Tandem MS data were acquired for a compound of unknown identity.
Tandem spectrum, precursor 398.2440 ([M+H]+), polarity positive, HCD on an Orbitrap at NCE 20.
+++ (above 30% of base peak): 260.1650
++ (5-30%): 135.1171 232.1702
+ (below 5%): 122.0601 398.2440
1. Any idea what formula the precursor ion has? C23H32N3O3+
2. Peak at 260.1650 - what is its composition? C16H22NO2+
3. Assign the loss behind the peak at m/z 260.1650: C7H10N2O
4. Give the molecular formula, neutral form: C23H31N3O3
5. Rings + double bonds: 10
6. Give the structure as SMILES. COc1ccc(CNC(=O)C2CCCN2C(=O)C23CC4CC(CC(C4)C2)C3)cn1
